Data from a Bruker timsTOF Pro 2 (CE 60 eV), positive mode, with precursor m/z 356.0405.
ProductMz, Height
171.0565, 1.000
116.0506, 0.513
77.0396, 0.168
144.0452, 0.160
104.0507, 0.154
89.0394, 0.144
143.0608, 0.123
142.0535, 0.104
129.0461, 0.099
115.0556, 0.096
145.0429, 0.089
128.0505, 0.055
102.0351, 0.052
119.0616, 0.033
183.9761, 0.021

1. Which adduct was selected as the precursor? [M+H]+
2. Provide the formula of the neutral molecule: C17H14BrN3O
3. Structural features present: amide, benzene ring, pyrazole, aryl bromide
4. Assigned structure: Cc1ccc(NC(=O)c2cnn(-c3ccccc3)c2)c(Br)c1
